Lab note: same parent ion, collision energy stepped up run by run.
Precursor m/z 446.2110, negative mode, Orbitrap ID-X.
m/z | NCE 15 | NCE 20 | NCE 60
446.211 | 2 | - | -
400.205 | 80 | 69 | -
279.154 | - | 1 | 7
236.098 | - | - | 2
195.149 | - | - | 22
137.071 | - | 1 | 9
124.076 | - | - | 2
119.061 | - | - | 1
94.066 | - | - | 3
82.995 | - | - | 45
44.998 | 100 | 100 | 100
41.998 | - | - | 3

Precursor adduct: [M+HCOO]-
Major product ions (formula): 400.205 C22H30N3O2S-; 195.149 C11H19N2O-; 82.995 C4H3S-
Elemental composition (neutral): C22H31N3O2S
What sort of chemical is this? N-acylpiperidines
Name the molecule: 2-[1-(3,5-DIMETHYL-1H-PYRROLE-2-CARBONYL)PIPERIDIN-4-YL]-N-[2-METHYL-1-(THIOPHEN-2-YL)PROPYL]ACETAMIDE
Proposed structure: Cc1cc(C)c(C(=O)N2CCC(CC(=O)NC(c3cccs3)C(C)C)CC2)[nH]1
